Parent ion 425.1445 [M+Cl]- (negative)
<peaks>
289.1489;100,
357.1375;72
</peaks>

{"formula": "C21H24F2N2O3", "smiles": "C1CC(c2ccc(O)cc2)CCN1C(=O)NC(C)c1cccc(OC(F)F)c1", "instrument": "Orbitrap ID-X", "collision_energy": "NCE 20%"}
